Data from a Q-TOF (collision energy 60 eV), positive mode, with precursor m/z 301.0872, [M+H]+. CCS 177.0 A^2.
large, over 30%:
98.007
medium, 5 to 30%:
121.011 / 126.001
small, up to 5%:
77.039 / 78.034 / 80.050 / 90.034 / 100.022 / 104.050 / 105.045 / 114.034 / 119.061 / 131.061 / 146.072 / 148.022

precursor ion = C13H13N6OS+
fragments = 126.001 C5H4NOS+; 104.050 C7H6N+; 98.007 C4H4NS+
formula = C13H12N6OS
smiles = c1ccc(-n2nnnc2C)cc1NC(=O)c1cnc(C)s1
name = 2-methyl-N-[3-(5-methyl-1H-1,2,3,4-tetrazol-1-yl)phenyl]-1,3-thiazole-5-carboxamide
